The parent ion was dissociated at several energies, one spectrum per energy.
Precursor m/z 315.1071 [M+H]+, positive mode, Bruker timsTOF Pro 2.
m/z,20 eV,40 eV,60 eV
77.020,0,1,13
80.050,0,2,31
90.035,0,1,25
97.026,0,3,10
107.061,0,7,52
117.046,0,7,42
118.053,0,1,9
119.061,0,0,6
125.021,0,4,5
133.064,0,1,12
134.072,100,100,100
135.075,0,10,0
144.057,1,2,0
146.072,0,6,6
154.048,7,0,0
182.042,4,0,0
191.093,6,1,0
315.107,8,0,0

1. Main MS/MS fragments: 80.050 C5H6N+, 77.020 C3H3F2+
2. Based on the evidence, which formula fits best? C13H13F3N4O2
3. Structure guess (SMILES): O=C(CCC(F)(F)F)NCC(=O)Nc1ccc2c[nH]nc2c1
